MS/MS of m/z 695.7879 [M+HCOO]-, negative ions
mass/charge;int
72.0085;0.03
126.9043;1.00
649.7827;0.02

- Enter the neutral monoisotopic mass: 650.7901
- Deduce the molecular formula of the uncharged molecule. C15H12I3NO4
- Parent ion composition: C16H13I3NO6-
- Determine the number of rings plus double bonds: 9
- Biosynthetic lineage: Amino acids and Peptides; Small peptides
- Which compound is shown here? liothyronine
- Canonical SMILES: NC(Cc1cc(I)c(Oc2ccc(O)c(I)c2)c(I)c1)C(=O)O
- Give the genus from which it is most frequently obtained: Homo
- Instrument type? Orbitrap ID-X
- Collision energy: stepped or merged NCE 15/20/60
